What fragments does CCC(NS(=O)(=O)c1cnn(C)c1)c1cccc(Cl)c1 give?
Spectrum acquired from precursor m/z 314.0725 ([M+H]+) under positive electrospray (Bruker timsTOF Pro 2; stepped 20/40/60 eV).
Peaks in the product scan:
162.034 999
83.060 994 C4H7N2+
314.073 725 C13H17ClN3O2S+
125.015 206 C7H6Cl+
79.980 161 H2NO2S+
145.007 159 C4H5N2O2S+
81.045 87 C4H5N2+
